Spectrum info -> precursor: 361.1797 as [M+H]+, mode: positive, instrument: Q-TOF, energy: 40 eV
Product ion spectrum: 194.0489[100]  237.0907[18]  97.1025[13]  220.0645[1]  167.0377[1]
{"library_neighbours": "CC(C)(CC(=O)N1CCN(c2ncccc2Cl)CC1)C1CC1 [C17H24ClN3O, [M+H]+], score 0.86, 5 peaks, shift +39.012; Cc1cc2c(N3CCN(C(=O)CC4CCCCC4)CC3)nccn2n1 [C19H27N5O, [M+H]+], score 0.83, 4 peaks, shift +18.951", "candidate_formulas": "C19H25ClN4O (+2.0 ppm), C11H29ClN6O3S (+3.8 ppm), C22H23F3O (+6.5 ppm), C22H21FN4 (-7.2 ppm), C16H25FN2O6 (+7.7 ppm); 67 CHNOPSFCl formulas within 10 ppm", "formula": "C19H25ClN4O", "fragments": "237.0907 C11H14ClN4+, 194.0489 C9H9ClN3+, 97.1025 C7H13+", "smiles": "Cc1nc(N2CCN(C(=O)CC3CCCCC3)CC2)c(Cl)cc1C#N", "name": "5-chloro-6-[4-(2-cyclohexylacetyl)piperazin-1-yl]-2-methylpyridine-3-carbonitrile"}
